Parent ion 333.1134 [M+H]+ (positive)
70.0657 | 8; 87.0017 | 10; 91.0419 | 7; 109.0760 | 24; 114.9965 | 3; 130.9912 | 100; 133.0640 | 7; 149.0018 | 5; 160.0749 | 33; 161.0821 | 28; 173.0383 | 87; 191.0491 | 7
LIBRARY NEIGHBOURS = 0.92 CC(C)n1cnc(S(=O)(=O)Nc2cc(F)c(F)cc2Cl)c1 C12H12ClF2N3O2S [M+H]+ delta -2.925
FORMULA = C14H16N6O2S
FRAGMENTS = 161.0821 C8H9N4+, 130.9912 C3H3N2O2S+, 109.0760 C6H9N2+, 91.0419 C6H5N+, 87.0017 C2H3N2S+
SMILES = CC(C)n1cnc(S(=O)(=O)Nc2ncn(-c3ccccc3)n2)c1
NAME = N-(1-phenyl-1H-1,2,4-triazol-3-yl)-1-(propan-2-yl)-1H-imidazole-4-sulfonamide
INSTRUMENT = Bruker timsTOF Pro 2
COLLISION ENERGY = 40 eV
CCS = 181.0
